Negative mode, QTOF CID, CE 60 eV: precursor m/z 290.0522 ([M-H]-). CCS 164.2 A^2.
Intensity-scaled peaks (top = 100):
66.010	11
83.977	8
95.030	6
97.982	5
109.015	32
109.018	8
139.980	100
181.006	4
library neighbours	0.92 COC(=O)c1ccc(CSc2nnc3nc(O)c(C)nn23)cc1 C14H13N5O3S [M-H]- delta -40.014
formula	C12H10FN5OS
rdbe	10
smiles	Cc1nn2c(SCc3cccc(F)c3)nnc2nc1O
